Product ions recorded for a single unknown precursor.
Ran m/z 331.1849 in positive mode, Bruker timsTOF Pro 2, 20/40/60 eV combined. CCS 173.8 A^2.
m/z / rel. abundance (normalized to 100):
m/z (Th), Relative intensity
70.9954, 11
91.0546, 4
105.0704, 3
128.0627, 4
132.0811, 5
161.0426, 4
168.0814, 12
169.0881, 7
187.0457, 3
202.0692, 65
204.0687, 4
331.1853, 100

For [M+H]+ the neutral molecule weighs 331.1849 - 1.0073 = 330.1776.
Formula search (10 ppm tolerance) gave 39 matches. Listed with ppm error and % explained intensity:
C13H25F3N2O4 +3.0 ppm, 60%
C19H26N2OS +3.1 ppm, 91%
C11H22N8O4 +3.7 ppm, 70%
C9H24F2N8OS +4.4 ppm, 65%
Final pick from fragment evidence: C19H26N2OS, at +3.1 ppm, RDBE 8.
The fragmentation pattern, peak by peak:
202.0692 C12H12NS+, loss of C7H15NO
187.0457 C11H9NS+, loss of C8H18NO
91.0546 C7H7+, loss of C12H20N2OS; benzyl/tropylium
Each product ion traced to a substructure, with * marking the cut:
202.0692 *Cc1csc(CCc2ccccc2)n1
187.0457 *c1csc(CCc2ccccc2)n1
91.0546 *Cc1ccccc1
ID: CC1CCN(Cc2csc(CCc3ccccc3)n2)CC1CO  FORMULA: C19H26N2OS
